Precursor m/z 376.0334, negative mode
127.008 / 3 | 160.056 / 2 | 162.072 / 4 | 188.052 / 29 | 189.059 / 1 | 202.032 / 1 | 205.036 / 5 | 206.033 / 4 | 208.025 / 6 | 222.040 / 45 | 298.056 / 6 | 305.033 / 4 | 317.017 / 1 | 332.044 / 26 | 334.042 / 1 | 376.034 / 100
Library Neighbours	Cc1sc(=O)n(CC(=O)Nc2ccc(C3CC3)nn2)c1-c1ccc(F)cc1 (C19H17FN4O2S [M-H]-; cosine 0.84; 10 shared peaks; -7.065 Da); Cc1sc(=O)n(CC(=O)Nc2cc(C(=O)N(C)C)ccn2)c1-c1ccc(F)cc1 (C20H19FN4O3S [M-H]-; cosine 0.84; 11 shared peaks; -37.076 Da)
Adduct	[M-H]-
Neutral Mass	377.0401
Formula	C17H13ClFN3O2S
Smiles	Cc1sc(=O)n(CC(=O)Nc2ccc(Cl)cn2)c1-c1ccc(F)cc1
Instrument	Bruker timsTOF Pro 2
Collision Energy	20 eV
Ccs	184.3
